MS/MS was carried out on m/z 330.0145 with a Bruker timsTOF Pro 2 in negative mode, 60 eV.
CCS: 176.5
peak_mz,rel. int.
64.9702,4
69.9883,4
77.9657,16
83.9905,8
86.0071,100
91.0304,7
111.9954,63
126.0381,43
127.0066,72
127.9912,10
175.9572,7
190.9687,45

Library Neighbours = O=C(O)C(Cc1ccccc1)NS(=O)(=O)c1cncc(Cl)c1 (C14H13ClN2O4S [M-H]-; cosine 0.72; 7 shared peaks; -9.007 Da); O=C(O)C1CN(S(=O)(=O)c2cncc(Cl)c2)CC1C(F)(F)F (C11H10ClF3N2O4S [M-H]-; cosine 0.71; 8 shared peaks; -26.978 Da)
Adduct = [M-H]-
Formula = C12H14ClN3O2S2
Precursor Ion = C12H13ClN3O2S2-
Fragments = 190.9687 C5H4ClN2O2S-, 111.9954 C5H3ClN-, 86.0071 C3H4NS-
Smiles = CC(C)c1nc(CNS(=O)(=O)c2cncc(Cl)c2)cs1
